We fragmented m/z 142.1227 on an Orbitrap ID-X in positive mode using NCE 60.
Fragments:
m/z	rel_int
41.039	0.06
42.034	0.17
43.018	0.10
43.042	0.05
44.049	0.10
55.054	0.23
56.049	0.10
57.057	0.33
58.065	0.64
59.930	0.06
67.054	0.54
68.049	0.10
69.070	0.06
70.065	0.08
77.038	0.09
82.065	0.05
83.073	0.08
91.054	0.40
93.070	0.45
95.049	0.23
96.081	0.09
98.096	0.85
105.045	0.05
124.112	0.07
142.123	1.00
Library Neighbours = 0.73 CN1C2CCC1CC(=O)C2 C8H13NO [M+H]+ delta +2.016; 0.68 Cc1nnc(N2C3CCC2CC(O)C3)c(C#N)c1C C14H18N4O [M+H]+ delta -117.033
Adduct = [M+H]+
Formula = C8H15NO
Precursor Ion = C8H16NO+
Class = Tropane alkaloids
Np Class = Alkaloids / Ornithine alkaloids
Name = Tropine
Smiles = CN1C2CCC1CC(O)C2
Reported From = Duboisia myoporoides, Datura inoxia, Hyoscyamus albus, Datura stramonium and others
